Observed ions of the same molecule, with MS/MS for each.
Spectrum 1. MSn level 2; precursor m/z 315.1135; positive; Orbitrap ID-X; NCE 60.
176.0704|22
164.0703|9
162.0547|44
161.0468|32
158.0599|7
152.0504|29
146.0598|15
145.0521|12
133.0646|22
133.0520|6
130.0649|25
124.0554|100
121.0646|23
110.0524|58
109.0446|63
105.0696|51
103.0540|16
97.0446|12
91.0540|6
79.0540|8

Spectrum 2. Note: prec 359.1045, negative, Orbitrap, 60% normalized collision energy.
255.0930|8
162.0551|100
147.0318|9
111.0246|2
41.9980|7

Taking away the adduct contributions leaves 314.1062 from 315.1135 as [M+H]+, 314.1063 from 359.1045 as [M+HCOO]-.
Write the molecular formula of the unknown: C17H15FN2O3. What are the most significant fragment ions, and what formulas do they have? from the [M+HCOO]- precursor, 41.9980 CNO-. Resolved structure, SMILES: C(Oc1cccc2c1CCNC2=O)C(=O)Nc1ccc(F)cc1.
